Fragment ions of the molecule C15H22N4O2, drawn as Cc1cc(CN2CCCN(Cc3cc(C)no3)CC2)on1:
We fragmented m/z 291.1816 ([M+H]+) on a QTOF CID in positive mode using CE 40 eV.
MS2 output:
Strong, >30%: [96.045 [C5H6NO+] 139.087 [C7H11N2O+]]
Medium, 5-30%: [68.050 [C4H6N+] 70.066 [C4H8N+] 82.066 [C5H8N+] 84.082 [C5H10N+] 125.072 [C6H9N2O+] 153.103 [C8H13N2O+]]
CCS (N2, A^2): 167.4
